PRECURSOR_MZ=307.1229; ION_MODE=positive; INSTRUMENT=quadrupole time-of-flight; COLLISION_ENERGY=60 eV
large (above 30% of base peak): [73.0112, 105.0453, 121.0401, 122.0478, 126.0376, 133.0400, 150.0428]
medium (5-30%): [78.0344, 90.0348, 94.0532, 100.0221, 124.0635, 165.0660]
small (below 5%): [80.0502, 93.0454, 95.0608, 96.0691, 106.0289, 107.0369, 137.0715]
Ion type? [M+H]+
What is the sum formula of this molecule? C14H18N4O2S
Suggested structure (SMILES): COc1ccc(NC(=O)NC(C)c2ncc(C)s2)c(C)n1
